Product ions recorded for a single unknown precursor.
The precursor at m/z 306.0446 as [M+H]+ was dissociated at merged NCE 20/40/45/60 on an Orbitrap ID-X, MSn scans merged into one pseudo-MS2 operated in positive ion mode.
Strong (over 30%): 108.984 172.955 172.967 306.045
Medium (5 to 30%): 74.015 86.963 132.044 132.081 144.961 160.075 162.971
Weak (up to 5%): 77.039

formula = C16H13Cl2NO
name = 1-(2,6-dichlorobenzoyl)-1,2,3,4-tetrahydroquinoline
smiles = O=C(c1c(Cl)cccc1Cl)N1CCCc2ccccc21
